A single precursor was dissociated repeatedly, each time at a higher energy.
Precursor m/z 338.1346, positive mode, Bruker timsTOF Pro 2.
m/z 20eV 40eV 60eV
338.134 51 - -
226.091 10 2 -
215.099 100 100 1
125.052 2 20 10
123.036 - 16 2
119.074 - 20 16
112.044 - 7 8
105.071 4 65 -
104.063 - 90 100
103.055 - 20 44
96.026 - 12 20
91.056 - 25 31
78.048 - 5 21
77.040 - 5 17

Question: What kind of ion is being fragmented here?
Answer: [M+H]+
Question: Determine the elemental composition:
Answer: C16H20FN3O2S
Question: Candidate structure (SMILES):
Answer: CC(C)NS(=O)(=O)Cc1ccc(CNc2ncccc2F)cc1
